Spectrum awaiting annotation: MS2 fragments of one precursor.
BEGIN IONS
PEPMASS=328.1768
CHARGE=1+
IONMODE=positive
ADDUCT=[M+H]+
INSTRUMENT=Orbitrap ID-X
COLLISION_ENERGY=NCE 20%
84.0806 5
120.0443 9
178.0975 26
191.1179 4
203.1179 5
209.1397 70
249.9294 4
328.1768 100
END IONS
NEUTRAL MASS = 327.1695
FORMULA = C17H21N5O2
RDBE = 10
SMILES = COc1nccnc1N1CCC(N(C)C(=O)Cc2cccnc2)C1
